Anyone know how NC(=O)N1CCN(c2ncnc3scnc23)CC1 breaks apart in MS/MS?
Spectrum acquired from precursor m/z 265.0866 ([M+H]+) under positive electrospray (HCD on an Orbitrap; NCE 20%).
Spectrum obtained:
(179.0385 : 21)
(205.0540 : 2)
(206.0494 : 10)
(222.0806 : 92)
(248.0598 : 100)
(265.0863 : 50)
